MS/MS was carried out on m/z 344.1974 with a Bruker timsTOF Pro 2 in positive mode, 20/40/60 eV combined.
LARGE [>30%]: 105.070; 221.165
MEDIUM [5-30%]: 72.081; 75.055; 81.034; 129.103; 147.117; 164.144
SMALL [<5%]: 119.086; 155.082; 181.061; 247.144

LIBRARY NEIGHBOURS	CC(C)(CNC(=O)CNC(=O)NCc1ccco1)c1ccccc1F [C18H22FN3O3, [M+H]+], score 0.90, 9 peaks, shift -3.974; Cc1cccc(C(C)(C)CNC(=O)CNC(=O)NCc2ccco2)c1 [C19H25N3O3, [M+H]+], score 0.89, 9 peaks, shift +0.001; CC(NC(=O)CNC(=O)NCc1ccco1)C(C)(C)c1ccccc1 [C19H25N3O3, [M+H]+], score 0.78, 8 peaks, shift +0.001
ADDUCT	[M+H]+
NEUTRAL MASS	343.1896
CANDIDATE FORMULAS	C12H25N9OS (-0.4 ppm), C19H25N3O3 (+1.5 ppm), C13H26N7O2P (+4.6 ppm), C19H28ClF2N (+6.7 ppm), C16H26F5NO (-9.7 ppm); 39 CHNOPSFCl formulas within 10 ppm
FORMULA	C19H25N3O3
FRAGMENTS	221.165 C13H21N2O+, 164.144 C11H18N+, 147.117 C11H15+, 129.103 C6H13N2O+, 119.086 C9H11+, 81.034 C5H5O+, 75.055 C2H7N2O+, 72.081 C4H10N+
GROUPS	amide; urea; benzene ring; furan
SMILES	Cc1ccccc1C(C)(C)CNC(=O)CNC(=O)NCc1ccco1
